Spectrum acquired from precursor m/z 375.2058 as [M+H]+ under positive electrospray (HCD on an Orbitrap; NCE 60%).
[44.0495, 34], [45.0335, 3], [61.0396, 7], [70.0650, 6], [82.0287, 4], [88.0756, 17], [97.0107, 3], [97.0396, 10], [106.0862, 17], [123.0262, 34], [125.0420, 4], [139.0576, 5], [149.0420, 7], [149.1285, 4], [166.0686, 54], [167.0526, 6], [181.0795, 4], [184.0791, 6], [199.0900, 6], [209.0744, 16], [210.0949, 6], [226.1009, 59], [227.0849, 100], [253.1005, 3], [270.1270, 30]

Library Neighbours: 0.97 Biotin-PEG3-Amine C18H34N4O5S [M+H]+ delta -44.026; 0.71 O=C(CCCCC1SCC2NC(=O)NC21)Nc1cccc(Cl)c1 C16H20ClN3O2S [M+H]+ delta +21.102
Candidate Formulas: C16H30N4O4S (-0.7 ppm), C24H26N2O2 (-2.4 ppm), C16H33ClF2N2OS (+4.0 ppm), C11H25F3N8O3 (-4.4 ppm); 29 CHNOPSFCl formulas within 5 ppm
Formula: C16H30N4O4S
Fragments: 270.1270 C12H20N3O2S+, 227.0849 C10H15N2O2S+, 226.1009 C10H16N3OS+, 166.0686 C9H12NS+, 123.0262 C7H7S+, 106.0862 C4H12NO2+, 88.0756 C4H10NO+, 44.0495 C2H6N+
Smiles: NCCOCCOCCNC(=O)CCCCC1SCC2NC(=O)NC21
